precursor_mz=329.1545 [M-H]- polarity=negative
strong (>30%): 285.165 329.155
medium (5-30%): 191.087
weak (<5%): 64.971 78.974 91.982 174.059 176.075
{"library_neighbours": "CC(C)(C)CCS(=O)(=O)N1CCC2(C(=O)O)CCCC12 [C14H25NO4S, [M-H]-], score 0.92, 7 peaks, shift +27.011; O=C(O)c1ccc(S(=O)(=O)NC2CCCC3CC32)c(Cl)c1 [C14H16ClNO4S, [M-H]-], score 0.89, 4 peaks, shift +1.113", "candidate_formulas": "C13H20F2N6O2 (+0.6 ppm), C15H26N2O4S (+1.4 ppm), C17H28Cl2N2 (-3.6 ppm), C12H25ClF2N4O2 (-4.9 ppm), C11H22N8O2S (+9.5 ppm); 45 CHNOPSFCl formulas within 10 ppm", "formula": "C15H26N2O4S", "precursor_ion": "C15H25N2O4S-", "smiles": "CCC1CCN(S(=O)(=O)N2CC(C(=O)O)C(C3CC3)C2)CC1", "instrument": "Bruker timsTOF Pro 2", "collision_energy": "20/40/60 eV combined", "ccs": "178.7"}
